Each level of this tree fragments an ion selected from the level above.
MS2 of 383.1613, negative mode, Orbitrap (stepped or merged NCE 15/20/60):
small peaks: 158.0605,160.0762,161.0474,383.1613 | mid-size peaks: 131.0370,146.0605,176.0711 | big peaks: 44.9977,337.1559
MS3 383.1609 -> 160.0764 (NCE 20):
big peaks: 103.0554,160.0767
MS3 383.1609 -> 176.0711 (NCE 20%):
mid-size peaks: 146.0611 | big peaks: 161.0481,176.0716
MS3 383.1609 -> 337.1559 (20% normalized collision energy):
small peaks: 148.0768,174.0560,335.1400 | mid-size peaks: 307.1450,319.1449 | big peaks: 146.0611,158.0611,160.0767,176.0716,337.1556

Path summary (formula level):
C21H23N2O5- -(C11H13NO4)-> C10H10NO-
C21H23N2O5- -(C11H13NO3)-> C10H10NO2-
C21H23N2O5- -(CH2O2)-> C20H21N2O3-
Adduct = [M+HCOO]-
Formula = C20H22N2O3
Smiles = CNC(=O)c1cccc(CCNC(=O)c2cccc3c2CCOC3)c1
Name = N-{2-[3-(methylcarbamoyl)phenyl]ethyl}-3,4-dihydro-1H-2-benzopyran-5-carboxamide
